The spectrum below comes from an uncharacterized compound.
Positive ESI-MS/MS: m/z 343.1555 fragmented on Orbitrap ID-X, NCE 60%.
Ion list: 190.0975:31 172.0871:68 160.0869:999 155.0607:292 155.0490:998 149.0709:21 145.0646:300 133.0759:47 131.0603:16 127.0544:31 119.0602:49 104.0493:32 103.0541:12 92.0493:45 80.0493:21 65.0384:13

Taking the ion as [M+H]+, the neutral mass is 343.1555 - 1.0073 = 342.1482 Da.
How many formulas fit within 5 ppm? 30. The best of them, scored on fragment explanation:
C13H20ClFN8 -0.4 ppm, 90%
C21H18N4O +0.5 ppm, 100%
C11H16F2N10O +1.6 ppm, 100%
C18H19FN4O2 -2.9 ppm, 100%
C19H23N2O2P -4.4 ppm, 63%
Parsimony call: C21H18N4O (+0.5 ppm, RDBE 15) beats C11H16F2N10O, which covers the fragments equally but needs more heteroatom kinds.
Given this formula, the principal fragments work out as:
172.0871 C10H10N3+, loss of C11H9NO
160.0869 C9H10N3+, loss of C12H9NO
155.0607 C10H7N2+, loss of C11H12N2O
155.0490 C11H7O+, loss of C10H12N4
127.0544 C10H7+, loss of C11H12N4O
Substructures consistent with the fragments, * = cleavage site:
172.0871 *CCc1c(C*)cnc2cc(C)nn12
155.0490 *C(=O)c1cccc2ccccc12
127.0544 *c1cccc2ccccc12
What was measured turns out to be c1cccc2cccc(C(=O)N3CCc4c(cnc5cc(C)nn45)C3)c12, i.e. C21H18N4O.
